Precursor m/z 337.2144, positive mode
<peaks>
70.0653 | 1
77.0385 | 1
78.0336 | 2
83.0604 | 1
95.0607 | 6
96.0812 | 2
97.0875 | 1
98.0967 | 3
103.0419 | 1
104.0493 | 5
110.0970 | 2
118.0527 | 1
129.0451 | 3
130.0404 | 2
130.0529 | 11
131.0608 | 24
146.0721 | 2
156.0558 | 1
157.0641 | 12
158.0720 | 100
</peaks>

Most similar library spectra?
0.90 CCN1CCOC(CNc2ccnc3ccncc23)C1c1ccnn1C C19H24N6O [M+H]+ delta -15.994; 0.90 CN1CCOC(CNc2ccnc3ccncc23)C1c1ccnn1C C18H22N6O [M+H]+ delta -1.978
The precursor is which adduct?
[M+H]+
Write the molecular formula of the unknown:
C19H24N6
Predicted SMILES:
C(Nc1ccnc2ccncc12)C1CCCN(C)C1c1ccnn1C
Known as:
N-{[(2R,3S)-1-methyl-2-(1-methyl-1H-pyrazol-5-yl)piperidin-3-yl]methyl}-1,6-naphthyridin-4-amine
Instrument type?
Bruker timsTOF Pro 2
Energy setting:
60 eV
CCS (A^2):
178.8
